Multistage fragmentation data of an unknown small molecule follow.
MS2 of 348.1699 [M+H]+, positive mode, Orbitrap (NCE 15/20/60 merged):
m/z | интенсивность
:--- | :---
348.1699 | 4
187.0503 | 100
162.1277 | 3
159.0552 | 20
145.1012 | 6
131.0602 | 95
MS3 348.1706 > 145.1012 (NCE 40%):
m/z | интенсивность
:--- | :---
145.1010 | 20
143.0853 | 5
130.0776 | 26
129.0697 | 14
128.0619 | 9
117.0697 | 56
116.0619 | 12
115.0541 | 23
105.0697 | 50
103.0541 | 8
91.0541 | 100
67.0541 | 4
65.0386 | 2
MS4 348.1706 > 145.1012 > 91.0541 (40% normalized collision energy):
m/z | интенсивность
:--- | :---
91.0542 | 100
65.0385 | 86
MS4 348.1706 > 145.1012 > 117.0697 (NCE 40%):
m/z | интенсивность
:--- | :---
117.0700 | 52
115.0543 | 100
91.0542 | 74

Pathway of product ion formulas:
C21H22N3O2+ -(C10H9N3O2)-> C11H13+ -(C4H6)-> C7H7+
C21H22N3O2+ -(C10H9N3O2)-> C11H13+ -(C2H4)-> C9H9+
Molecular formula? C21H21N3O2. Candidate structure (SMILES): c1(C2N(C(=O)Cn3c(=O)cnc4ccccc43)CC2(C)C)ccccc1.
